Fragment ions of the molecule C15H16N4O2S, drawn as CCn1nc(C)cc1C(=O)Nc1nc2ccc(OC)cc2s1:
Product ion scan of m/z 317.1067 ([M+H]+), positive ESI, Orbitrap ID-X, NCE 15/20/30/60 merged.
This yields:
53.0383 7
54.0336 2
83.0601 5
109.0393 55
109.0757 4
111.0915 9
127.0499 98
137.0708 61
179.0274 2
191.9989 6
207.0223 32
317.1068 100
